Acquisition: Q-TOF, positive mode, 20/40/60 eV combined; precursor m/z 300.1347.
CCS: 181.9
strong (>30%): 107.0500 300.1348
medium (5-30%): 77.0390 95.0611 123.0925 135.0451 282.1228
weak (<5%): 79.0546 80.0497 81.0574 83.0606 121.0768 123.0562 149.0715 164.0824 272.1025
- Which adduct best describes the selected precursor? [M+H]+
- What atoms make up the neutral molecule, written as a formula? C16H17N3O3
- Substructures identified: carboxylic acid; amide; benzene ring; pyrazole
- Annotated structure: O=C(O)c1ccc(CNC(=O)c2cc(C3CC3)nn2C)cc1
